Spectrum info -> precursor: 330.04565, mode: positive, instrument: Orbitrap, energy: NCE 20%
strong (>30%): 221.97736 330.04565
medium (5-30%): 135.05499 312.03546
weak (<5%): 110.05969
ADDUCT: [M+H]+
FORMULA: C16H12ClN3OS
SMILES: O=C(NCc1ccccn1)c1sc(Cl)nc1-c1ccccc1
